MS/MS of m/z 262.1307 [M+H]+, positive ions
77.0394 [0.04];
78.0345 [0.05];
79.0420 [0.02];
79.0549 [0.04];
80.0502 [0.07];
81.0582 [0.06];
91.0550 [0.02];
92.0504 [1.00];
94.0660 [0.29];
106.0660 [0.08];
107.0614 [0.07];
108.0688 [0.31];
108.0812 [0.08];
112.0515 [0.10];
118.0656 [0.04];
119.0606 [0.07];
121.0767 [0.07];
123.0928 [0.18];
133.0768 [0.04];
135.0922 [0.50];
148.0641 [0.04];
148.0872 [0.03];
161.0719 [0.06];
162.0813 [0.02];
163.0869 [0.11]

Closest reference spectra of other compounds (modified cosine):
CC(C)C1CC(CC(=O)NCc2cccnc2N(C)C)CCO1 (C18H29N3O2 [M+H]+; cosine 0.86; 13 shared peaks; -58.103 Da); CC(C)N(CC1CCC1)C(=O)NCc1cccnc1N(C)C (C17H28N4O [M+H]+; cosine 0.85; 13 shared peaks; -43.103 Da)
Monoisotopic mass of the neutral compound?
261.1226
Which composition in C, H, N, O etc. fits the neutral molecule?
C12H15N5O2
Annotated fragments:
163.0869 C9H11N2O+, 135.0922 C8H11N2+, 123.0928 C7H11N2+, 112.0515 C4H6N3O+, 108.0688 C6H8N2+, 106.0660 C7H8N+, 94.0660 C6H8N+, 92.0504 C6H6N+
Substructures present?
amide, pyridine
Structure, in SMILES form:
c1nn(CC(=O)N(C)c2ccc(C)cn2)c(=O)n1C
Which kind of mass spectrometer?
Bruker timsTOF Pro 2
Collision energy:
60 eV
CCS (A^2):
155.8
